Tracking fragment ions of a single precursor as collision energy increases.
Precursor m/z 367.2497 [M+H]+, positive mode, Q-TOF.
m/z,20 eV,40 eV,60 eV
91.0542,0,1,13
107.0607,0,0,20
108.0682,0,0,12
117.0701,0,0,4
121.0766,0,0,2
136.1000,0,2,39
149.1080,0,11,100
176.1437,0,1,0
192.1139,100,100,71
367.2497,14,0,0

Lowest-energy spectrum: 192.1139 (C10H14N3O+) on top. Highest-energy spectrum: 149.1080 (C9H13N2+) on top.
Based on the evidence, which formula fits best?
C22H30N4O
Give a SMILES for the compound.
O=C(NCCc1cn2c(n1)CCCC2)N1CCC(Cc2ccccc2)CC1
